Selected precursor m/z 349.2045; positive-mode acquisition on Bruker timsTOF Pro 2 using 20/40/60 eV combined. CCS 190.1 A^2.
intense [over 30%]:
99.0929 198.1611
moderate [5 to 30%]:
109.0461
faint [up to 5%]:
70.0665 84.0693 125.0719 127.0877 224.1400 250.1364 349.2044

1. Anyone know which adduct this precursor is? [M+H]+
2. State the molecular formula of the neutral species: C18H25FN4O2
3. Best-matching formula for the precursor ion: C18H26FN4O2+
4. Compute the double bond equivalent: 8
5. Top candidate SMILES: O=C(CN1CCN(C(=O)NCc2ccc(F)cc2)CC1)N1CCCC1
6. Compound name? N-[(4-fluorophenyl)methyl]-4-[2-oxo-2-(pyrrolidin-1-yl)ethyl]piperazine-1-carboxamide
